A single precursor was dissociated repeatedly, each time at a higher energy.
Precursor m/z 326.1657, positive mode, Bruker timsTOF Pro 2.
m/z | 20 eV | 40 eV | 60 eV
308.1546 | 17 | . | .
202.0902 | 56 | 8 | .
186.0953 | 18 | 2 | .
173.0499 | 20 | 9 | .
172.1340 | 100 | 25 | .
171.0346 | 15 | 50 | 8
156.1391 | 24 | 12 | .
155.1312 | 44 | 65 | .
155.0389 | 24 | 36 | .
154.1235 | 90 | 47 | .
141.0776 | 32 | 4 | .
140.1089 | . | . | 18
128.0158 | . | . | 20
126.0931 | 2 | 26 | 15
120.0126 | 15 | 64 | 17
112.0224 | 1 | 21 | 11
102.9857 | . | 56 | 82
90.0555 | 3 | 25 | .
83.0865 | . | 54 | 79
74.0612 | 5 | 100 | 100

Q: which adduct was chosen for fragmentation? [M+H]+
Product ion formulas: 308.1546 C14H22N5OS+; 202.0902 C9H16NO2S+; 186.0953 C9H16NOS+; 173.0499 C5H9N4OS+; 171.0346 C5H7N4OS+; 156.1391 C9H18NO+; 155.0389 C5H7N4S+; 154.1235 C9H16NO+
Formula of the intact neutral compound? C14H23N5O2S
Connectivity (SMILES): CC(C(=O)NC1CCCCC1)S(=O)Cc1nnnn1C1CC1
